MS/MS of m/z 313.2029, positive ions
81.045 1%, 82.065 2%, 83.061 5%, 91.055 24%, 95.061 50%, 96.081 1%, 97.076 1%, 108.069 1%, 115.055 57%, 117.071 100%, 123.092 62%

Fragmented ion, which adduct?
[M+H]+
Molecule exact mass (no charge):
312.1950
Write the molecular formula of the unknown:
C18H24N4O
Signature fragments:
91.055 = benzyl/tropylium
RDB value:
9
Write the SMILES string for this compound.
Cc1cc(CC(C)NC(=O)N(C)C2CCc3ccccc32)n[nH]1
MS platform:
Bruker timsTOF Pro 2
Collision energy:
60 eV
Collision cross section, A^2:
175.2
